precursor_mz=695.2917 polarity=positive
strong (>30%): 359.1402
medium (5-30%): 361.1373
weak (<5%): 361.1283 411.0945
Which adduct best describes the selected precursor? [2M+Na]+. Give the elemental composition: C17H24N2O3S. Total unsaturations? 7. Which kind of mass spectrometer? Bruker timsTOF Pro 2. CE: 20 eV. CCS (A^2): 254.3.
